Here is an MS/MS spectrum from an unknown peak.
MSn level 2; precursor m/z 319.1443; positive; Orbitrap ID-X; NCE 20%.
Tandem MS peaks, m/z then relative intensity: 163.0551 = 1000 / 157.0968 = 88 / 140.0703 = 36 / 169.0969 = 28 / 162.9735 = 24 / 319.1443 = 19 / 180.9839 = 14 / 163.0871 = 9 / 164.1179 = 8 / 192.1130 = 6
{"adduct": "[M+H]+", "formula": "C17H19FN2O3", "smiles": "Cc1c(CNC(=O)C2CCN(C)C(=O)C2)oc2ccc(F)cc12"}
